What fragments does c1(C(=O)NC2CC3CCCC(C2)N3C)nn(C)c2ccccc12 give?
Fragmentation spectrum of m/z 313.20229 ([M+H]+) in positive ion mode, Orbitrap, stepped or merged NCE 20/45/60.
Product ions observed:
67.05391   3, 70.06481   31, 79.05389   16, 81.06957   13, 82.06481   2, 84.08048   3, 96.08052   7, 97.08834   7, 107.08527   3, 112.11184   6, 138.12749   71, 159.05525   30, 313.20212   100
